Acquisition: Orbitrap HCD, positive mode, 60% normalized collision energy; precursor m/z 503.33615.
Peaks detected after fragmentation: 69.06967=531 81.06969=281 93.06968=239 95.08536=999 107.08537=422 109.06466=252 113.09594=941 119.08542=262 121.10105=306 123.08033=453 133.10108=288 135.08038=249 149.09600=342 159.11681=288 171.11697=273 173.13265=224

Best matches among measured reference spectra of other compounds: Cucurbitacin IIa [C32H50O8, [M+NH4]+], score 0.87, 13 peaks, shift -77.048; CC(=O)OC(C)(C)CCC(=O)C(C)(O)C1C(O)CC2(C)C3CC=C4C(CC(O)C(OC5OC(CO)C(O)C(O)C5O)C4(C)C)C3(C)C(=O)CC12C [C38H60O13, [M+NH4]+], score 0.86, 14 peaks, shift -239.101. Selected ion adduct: [M+H-H2O]+. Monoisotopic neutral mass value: 520.3400. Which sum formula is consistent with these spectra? C30H48O7. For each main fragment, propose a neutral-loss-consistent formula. 149.09600 C10H13O+; 133.10108 C10H13+; 123.08033 C8H11O+; 121.10105 C9H13+; 113.09594 C7H13O+; 107.08537 C8H11+; 95.08536 C7H11+; 69.06967 C5H9+. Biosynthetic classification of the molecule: Terpenoids / Triterpenoids / Cucurbitane triterpenoids. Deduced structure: C1C(=O)C2(C)C3CC(O)C(O)C(C)(C)C3=CCC2C2(C)CC(O)C(C(C)(O)C(=O)CCC(C)(C)O)C12C. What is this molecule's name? Cucurbitacin IIb. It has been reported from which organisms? Hemsleya pengxianensis, Hemsleya macrosperma, Hemsleya graciliflora, Hemsleya dolichocarpa and 2 more.
